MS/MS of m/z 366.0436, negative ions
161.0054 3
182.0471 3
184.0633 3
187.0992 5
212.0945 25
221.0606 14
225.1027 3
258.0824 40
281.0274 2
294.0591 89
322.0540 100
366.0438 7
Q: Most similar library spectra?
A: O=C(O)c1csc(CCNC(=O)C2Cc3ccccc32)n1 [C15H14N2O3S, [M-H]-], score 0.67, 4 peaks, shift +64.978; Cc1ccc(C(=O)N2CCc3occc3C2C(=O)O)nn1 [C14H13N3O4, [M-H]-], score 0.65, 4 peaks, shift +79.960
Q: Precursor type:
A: [M-H]-
Q: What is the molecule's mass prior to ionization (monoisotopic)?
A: 367.0506
Q: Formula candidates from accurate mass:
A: C14H14ClN5O3S (+0.8 ppm), C17H15F2NO2S2 (-1.0 ppm), C9H9ClF3N9O2 (-3.0 ppm), C13H16Cl2F5NO (-5.5 ppm), C10H18N5O4PS2 (-7.9 ppm); 140 CHNOPSFCl formulas within 10 ppm
Q: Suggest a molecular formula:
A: C14H14ClN5O3S
Q: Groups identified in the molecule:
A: carboxylic acid; amide; pyrrolidine; thiazole; pyrimidine; aryl chloride
Q: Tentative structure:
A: O=C(O)c1csc(CNC(=O)c2nc(N3CCCC3)ncc2Cl)n1
Q: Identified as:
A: 2-({[5-chloro-2-(pyrrolidin-1-yl)pyrimidin-4-yl]formamido}methyl)-1,3-thiazole-4-carboxylic acid
Q: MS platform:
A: Bruker timsTOF Pro 2
Q: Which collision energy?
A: stepped 20/40/60 eV
Q: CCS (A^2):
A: 184.1
